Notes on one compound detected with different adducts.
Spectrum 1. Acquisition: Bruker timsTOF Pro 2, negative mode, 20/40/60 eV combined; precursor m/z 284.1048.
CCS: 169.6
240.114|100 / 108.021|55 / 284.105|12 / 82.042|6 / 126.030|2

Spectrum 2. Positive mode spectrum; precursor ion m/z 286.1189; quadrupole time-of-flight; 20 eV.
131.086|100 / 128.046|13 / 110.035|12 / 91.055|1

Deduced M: 285.1121 from 284.1048 as [M-H]-; 285.1116 from 286.1189 as [M+H]+.
- Which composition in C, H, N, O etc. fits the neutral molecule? C15H15N3O3
- What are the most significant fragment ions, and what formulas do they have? from the [M-H]- precursor, 240.114 C14H14N3O-, 108.021 C4H2N3O-, 82.042 C3H4N3-
- Annotated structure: O=C(O)c1n[nH]cc1NC(=O)C1CCCc2ccccc21
